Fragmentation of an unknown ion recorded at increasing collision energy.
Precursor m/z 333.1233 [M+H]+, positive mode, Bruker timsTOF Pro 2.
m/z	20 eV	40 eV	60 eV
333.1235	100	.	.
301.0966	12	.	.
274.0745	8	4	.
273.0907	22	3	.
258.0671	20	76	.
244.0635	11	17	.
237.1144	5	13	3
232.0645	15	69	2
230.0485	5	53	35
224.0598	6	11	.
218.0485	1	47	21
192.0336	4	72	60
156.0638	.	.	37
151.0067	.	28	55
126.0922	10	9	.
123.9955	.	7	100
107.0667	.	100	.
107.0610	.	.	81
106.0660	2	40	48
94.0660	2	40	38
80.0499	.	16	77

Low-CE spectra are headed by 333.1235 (C15H18ClN6O+); high-CE spectra are headed by 123.9955 (C6H3ClN+).
Annotated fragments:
301.0966 C14H14ClN6+, 232.0645 C12H11ClN3+, 230.0485 C12H9ClN3+, 224.0598 C10H11ClN3O+, 218.0485 C11H9ClN3+, 192.0336 C9H7ClN3+, 151.0067 C7H4ClN2+, 123.9955 C6H3ClN+
Write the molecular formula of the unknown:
C15H17ClN6O
Predicted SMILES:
COC1CN(c2nc(C)c(C#N)cc2Cl)CC1c1cn(C)nn1
